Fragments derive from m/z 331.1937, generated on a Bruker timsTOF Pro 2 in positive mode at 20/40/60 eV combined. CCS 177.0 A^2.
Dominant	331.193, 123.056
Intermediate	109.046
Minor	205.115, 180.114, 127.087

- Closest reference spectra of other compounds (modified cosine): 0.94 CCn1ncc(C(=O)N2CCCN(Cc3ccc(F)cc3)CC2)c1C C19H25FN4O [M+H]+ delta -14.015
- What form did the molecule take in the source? [M+H]+
- Formulas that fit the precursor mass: C18H23FN4O (+2.5 ppm), C10H22N10O3 (-3.7 ppm), C13H23F5N4 (+6.5 ppm), C11H20F2N10 (+7.2 ppm), C17H31ClN2S (-9.8 ppm); 29 CHNOPSFCl formulas within 10 ppm
- Provide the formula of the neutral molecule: C18H23FN4O
- Product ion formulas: 180.114 C9H14N3O+; 123.056 C6H7N2O+; 109.046 C7H6F+
- Which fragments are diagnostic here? 109.046 = fluorobenzyl
- Which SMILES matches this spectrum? Cc1c(C(=O)N2CCCN(Cc3ccc(F)cc3)CC2)cnn1C
- Putative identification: 1-(1,5-dimethyl-1H-pyrazole-4-carbonyl)-4-[(4-fluorophenyl)methyl]-1,4-diazepane
